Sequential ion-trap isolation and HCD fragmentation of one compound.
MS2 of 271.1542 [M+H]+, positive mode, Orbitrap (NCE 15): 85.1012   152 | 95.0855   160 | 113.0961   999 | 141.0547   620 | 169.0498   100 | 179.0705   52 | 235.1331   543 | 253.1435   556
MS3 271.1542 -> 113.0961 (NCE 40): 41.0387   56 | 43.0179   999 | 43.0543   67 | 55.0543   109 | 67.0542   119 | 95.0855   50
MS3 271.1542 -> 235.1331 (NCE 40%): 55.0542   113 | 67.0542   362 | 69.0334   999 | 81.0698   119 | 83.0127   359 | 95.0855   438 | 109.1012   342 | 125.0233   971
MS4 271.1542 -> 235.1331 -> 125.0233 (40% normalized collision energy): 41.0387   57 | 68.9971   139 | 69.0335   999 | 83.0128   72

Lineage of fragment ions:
C14H23O5+ -(C7H10O4)-> C7H13O+
C14H23O5+ -(H4O2)-> C14H19O3+ -(C8H14)-> C6H5O3+
1. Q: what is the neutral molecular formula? C14H22O5
2. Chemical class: Pyrans / Pyranones and derivatives
3. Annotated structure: Cc1c(O)cc(CC(O)C(C)C(O)C(C)C)oc1=O
